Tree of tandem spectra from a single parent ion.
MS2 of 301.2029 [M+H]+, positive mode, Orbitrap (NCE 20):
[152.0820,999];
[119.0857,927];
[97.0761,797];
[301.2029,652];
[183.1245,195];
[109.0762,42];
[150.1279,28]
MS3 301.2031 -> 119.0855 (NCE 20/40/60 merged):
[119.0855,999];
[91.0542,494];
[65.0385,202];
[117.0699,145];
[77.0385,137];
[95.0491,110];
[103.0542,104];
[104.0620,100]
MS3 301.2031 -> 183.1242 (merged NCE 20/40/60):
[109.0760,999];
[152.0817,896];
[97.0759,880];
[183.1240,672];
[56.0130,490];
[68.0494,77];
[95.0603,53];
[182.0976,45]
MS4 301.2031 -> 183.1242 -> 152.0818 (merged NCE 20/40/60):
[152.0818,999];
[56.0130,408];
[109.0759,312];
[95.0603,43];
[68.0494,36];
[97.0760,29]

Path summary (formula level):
C17H25N4O+ -(C8H14N4O)-> C9H11+
C17H25N4O+ -(C9H10)-> C8H15N4O+ -(CH5N)-> C7H10N3O+
formula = C17H24N4O
smiles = Cc1ccc(C(C)N(C)C(=O)NCc2cc(C)nn2C)cc1
